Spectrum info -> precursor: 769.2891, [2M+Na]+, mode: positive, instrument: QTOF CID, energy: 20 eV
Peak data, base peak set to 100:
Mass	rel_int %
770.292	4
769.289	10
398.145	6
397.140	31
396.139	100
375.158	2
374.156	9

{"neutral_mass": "373.1489", "formula": "C21H21F2NO3", "precursor_ion": "C42H42F4N2NaO6+"}
